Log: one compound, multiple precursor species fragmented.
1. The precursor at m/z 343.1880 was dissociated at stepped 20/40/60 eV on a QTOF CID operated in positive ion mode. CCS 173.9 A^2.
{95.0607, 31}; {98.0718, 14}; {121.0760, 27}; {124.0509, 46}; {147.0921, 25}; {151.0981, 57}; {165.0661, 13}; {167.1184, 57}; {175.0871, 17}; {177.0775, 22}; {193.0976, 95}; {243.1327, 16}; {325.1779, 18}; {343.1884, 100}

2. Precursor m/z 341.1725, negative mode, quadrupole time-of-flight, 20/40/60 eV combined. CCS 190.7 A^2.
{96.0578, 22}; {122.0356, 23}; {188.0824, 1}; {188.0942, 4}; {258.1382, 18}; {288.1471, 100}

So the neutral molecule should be 342.1807 from 343.1880 as [M+H]+; 342.1798 from 341.1725 as [M-H]-.
Provide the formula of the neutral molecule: C17H22N6O2
Assigned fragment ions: from the [M+H]+ precursor, 193.0976 C10H13N2O2+, 167.1184 C9H15N2O+, 151.0981 C7H11N4+, 124.0509 C5H6N3O+, 95.0607 C5H7N2+
Structural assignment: Cc1cc(NC(=O)C2CCCOC2c2ccnn2C)nn1CCC#N
